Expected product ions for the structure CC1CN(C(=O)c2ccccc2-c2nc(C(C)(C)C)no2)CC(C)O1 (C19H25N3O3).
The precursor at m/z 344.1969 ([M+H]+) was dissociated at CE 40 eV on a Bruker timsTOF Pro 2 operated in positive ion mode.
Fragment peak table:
90.035: 2 "C6H4N+", 130.029: 23 "C8H4NO+", 133.030: 9, 137.036: 4, 148.040: 3, 160.040: 11, 173.035: 100 "C9H5N2O2+", 188.071: 12 "C11H10NO2+",
200.071: 2 "C12H10NO2+", 246.113: 13
Collision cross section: 182.8
